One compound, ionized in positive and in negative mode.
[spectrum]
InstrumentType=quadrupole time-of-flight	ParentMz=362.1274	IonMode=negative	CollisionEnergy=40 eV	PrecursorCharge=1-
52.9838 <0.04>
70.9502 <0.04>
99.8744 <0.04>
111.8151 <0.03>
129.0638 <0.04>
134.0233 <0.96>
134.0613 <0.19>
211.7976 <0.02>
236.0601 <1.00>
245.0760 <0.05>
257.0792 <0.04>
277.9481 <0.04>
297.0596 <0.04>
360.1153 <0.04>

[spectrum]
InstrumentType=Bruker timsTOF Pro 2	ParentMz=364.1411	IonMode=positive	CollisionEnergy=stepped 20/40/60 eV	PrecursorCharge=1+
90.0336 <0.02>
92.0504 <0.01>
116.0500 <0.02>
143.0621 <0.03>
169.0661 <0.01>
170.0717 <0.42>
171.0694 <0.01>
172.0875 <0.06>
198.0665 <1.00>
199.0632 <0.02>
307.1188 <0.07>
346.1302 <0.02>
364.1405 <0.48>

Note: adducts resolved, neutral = 363.1347 from 362.1274 as [M-H]-, 363.1338 from 364.1411 as [M+H]+.
1. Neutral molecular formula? C19H17N5O3
2. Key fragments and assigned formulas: from the [M+H]+ precursor, 307.1188 C17H15N4O2+, 198.0665 C11H8N3O+, 172.0875 C10H10N3+, 170.0717 C10H8N3+
3. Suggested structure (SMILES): NC(=O)COc1cccc(NC(=O)c2ccc(Nc3ncccn3)cc2)c1
